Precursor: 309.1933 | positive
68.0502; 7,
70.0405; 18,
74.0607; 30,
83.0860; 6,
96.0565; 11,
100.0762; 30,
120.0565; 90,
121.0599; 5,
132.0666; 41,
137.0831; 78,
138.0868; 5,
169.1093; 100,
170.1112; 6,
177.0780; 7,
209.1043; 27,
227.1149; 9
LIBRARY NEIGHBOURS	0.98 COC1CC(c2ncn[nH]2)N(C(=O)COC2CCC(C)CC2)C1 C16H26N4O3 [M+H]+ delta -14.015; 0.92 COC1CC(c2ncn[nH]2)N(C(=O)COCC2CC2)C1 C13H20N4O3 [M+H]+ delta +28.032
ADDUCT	[M+H]+
FORMULA	C15H24N4O3
GROUPS	amide, methoxy, pyrrolidine
SMILES	COC1CC(c2ncn[nH]2)N(C(=O)COC2CCCCC2)C1
INSTRUMENT	Bruker timsTOF Pro 2
COLLISION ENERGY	40 eV
CCS	175.5
